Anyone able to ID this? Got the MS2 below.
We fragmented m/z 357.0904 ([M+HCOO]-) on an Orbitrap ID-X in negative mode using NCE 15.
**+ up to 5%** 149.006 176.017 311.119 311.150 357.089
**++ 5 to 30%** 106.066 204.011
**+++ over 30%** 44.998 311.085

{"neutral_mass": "312.0932", "precursor_ion": "C18H17N2O4S-", "fragments": "311.085 C17H15N2O2S-, 204.011 C10H6NO2S-, 106.066 C7H8N-", "neutral_losses": "CH2O2 (formic acid from the adduct) to 311.085", "formula": "C17H16N2O2S", "rdbe": "11", "groups": "urea, benzene ring, furan, thiophene", "smiles": "N(C(=O)NCc1cc(-c2ccoc2)cs1)c1ccccc1C"}
